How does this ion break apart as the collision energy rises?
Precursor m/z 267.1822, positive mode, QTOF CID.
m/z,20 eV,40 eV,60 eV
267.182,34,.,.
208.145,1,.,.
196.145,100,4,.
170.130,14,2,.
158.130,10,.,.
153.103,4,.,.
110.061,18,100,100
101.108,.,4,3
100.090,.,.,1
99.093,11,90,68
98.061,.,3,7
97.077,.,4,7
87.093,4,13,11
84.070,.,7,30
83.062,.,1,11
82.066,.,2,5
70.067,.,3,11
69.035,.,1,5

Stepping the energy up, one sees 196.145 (C10H18N3O+) lose its lead to 110.061 (C6H8NO+).
adduct: [M+H]+
fragments: 196.145 C10H18N3O+; 170.130 C8H16N3O+; 158.130 C7H16N3O+; 110.061 C6H8NO+; 99.093 C5H11N2+; 87.093 C4H11N2+; 84.070 C4H8N2+; 83.062 C4H7N2+
formula: C13H22N4O2
smiles: CNCC(=O)N1CCN(Cc2nc(C)c(C)o2)CC1
name: 1-{4-[(4,5-dimethyl-1,3-oxazol-2-yl)methyl]piperazin-1-yl}-2-(methylamino)ethan-1-one
